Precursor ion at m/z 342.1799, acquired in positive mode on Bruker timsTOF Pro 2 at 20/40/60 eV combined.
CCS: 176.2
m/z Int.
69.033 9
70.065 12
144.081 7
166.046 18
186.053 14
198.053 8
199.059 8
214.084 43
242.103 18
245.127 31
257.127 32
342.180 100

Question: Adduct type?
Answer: [M+H]+
Question: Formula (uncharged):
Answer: C17H22F3N3O
Question: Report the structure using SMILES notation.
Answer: CN1CCN(c2ccc(C(F)(F)F)cc2CNC(=O)C2CC2)CC1
